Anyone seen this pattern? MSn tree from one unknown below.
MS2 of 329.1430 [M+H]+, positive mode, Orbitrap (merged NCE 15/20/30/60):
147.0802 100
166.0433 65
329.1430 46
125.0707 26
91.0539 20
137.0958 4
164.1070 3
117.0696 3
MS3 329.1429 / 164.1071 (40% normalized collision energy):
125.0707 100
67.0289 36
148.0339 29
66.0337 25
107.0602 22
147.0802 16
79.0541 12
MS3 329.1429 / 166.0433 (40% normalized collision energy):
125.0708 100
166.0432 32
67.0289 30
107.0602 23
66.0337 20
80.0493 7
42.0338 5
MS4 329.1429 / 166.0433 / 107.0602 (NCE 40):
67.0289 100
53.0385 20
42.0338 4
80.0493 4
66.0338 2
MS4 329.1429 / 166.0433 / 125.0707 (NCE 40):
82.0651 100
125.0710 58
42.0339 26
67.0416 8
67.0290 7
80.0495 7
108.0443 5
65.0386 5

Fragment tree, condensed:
C17H21N4OS+, minus C7H7N3S gives C10H14NO+
C17H21N4OS+, minus C10H13NO gives C7H8N3S+, minus CHNS gives C6H7N2+
1. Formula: C17H20N4OS
2. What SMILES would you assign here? c1cc(C(C)C)ccc1C(=O)NC(=S)Nc1nc(C)cc(C)n1
